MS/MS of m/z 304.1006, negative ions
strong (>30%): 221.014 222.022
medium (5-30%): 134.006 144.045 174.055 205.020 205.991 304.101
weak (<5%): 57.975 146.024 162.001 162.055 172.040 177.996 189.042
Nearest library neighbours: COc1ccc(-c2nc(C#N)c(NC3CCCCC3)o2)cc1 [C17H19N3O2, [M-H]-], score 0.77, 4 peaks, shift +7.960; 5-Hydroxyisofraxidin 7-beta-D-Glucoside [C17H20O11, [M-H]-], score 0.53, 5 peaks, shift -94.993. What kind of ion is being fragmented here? [M-H]-. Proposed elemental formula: C16H19NO3S. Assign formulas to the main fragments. 222.022 C10H8NO3S-; 221.014 C10H7NO3S-; 205.991 C9H4NO3S-; 205.020 C10H7NO2S-; 174.055 C10H8NO2-; 162.001 C8H4NOS-; 144.045 C9H6NO-. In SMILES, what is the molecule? Cn1c(=O)c([S+]([O-])C2CCCCC2)c(O)c2ccccc21. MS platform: Orbitrap ID-X. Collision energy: merged NCE 20/30/60.
